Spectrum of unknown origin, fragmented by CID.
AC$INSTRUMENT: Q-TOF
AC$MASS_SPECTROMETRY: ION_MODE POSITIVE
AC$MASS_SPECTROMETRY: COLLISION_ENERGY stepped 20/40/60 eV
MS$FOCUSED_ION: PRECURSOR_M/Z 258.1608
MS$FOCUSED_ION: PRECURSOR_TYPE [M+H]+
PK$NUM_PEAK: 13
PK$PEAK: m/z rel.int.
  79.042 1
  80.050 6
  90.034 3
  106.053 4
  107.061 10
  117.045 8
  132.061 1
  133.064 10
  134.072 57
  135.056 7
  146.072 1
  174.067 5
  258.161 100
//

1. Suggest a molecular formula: C15H19N3O
2. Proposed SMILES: c12cc(NC(=O)CC3CCCCC3)ccc1nc[nH]2
